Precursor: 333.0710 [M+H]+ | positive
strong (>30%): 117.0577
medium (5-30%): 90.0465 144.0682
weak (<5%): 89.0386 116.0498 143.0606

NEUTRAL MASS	332.0631
FORMULA	C16H13FN2O3S
SMILES	COc1cc(S(=O)(=O)Nc2cnc3ccccc3c2)ccc1F
INSTRUMENT	Bruker timsTOF Pro 2
COLLISION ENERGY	60 eV
CCS	176.4
